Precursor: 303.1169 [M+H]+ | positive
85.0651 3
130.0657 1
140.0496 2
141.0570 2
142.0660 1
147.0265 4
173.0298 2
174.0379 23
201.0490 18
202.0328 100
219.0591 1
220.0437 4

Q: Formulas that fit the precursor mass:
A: C8H20ClFN6OS (+1.4 ppm), C16H18N2O2S (+2.4 ppm), C18H19ClO2 (+7.5 ppm); 48 CHNOPSFCl formulas within 10 ppm
Q: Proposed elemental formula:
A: C16H18N2O2S
Q: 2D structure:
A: Cc1ccccc1-c1nc(C(=O)NC2(C)CCOC2)cs1
Q: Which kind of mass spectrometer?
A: Bruker timsTOF Pro 2
Q: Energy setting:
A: 40 eV
Q: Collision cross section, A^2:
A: 171.2
